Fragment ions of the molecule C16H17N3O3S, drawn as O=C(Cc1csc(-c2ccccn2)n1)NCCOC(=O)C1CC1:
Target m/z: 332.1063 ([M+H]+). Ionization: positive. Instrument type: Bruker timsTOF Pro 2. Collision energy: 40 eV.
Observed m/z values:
mass/charge | 105.0457 | 175.0330 | 202.0444 | 203.0281 | 221.0385 | 246.0702
rel_int | 44 | 999 | 466 | 256 | 43 | 406
annotation | - | C9H7N2S+ | C10H8N3S+ | C10H7N2OS+ | C10H9N2O2S+ | C12H12N3OS+
